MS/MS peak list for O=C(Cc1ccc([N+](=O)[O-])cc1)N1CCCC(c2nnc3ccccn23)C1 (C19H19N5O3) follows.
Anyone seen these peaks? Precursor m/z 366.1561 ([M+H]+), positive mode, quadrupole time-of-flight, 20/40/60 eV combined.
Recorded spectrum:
# Tall (over 30%)
366.157 [C19H20N5O3+], 174.103 [C10H12N3+]
# Medium (5 to 30%)
203.130 [C11H15N4+], 146.072 [C8H8N3+], 186.103 [C11H12N3+], 348.146 [C19H18N5O2+], 133.064, 93.045
# Short (up to 5%)
134.071 [C7H8N3+], 132.056 [C7H6N3+], 172.087 [C10H10N3+], 78.046 [C6H6+], 94.052, 302.152, 136.040 [C7H6NO2+], 120.056 [C6H6N3+]
